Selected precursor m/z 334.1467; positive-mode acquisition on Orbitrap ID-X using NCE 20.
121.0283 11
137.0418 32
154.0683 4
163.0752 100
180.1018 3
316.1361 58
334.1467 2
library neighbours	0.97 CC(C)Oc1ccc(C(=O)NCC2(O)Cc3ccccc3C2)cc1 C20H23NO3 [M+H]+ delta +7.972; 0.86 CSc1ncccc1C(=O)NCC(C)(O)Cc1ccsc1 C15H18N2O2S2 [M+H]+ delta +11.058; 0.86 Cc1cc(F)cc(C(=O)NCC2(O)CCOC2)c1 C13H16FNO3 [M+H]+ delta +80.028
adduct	[M+H]+
formula	C18H23NO3S
precursor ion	C18H24NO3S+
fragments	316.1361 C18H22NO2S+, 163.0752 C10H11O2+, 137.0418 C8H9S+
groups	amide, alcohol, benzene ring, thiophene
smiles	N(CC(C)(O)Cc1ccsc1)C(=O)c1ccc(OC(C)C)cc1
